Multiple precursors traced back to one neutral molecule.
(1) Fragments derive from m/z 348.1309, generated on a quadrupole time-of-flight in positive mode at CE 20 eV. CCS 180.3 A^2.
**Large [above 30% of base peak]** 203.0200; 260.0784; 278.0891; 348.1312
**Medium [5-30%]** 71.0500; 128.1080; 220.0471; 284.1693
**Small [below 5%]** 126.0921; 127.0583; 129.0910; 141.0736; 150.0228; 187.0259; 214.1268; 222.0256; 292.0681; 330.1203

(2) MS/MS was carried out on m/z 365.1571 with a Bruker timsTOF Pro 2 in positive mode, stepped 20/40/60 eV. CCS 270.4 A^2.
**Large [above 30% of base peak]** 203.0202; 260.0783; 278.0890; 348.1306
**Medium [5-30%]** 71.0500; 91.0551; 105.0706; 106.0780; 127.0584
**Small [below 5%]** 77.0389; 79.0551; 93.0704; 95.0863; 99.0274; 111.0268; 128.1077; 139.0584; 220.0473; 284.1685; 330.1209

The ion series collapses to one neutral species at 347.1236 from 348.1309 as [M+H]+; 347.1233 from 365.1571 as [M+NH4]+.
formula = C15H25NO4S2
fragments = from the [M+NH4]+ precursor, 348.1306 C15H26NO4S2+; 278.0890 C11H20NO3S2+; 260.0783 C11H18NO2S2+; 203.0202 C8H11O2S2+; 127.0584 C7H11S+
smiles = O1CCC(OCC(C)NS(=O)(=O)c2ccc(C(C)(C)C)s2)C1
name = 5-tert-butyl-N-[1-(oxolan-3-yloxy)propan-2-yl]thiophene-2-sulfonamide
